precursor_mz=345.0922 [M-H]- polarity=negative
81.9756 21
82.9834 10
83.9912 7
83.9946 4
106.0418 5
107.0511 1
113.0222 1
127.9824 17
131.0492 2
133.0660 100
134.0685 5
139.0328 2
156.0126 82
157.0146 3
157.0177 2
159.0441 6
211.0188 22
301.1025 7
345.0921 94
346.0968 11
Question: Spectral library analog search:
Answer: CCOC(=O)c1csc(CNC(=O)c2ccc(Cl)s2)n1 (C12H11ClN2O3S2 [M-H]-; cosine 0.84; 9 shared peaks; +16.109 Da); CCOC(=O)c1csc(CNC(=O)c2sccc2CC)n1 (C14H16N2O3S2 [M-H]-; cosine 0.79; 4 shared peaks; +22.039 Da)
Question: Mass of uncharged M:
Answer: 346.0987
Question: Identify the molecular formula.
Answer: C17H18N2O4S
Question: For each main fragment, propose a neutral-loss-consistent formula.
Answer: 301.1025 C16H17N2O2S-; 156.0126 C6H6NO2S-; 133.0660 C9H9O-; 127.9824 C4H2NO2S-; 106.0418 C7H6O-; 83.9912 C3H2NS-; 82.9834 C3HNS-; 81.9756 C3NS-
Question: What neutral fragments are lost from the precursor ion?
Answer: CO2 (carbon dioxide) to 301.1025
Question: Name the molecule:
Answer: ethyl 2-{[(3,4-dihydro-2H-1-benzopyran-4-yl)formamido]methyl}-1,3-thiazole-4-carboxylate
Question: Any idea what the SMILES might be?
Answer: CCOC(=O)c1csc(CNC(=O)C2CCOc3ccccc32)n1
Question: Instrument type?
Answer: Bruker timsTOF Pro 2
Question: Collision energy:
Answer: 20/40/60 eV combined
Question: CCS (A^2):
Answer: 188.1
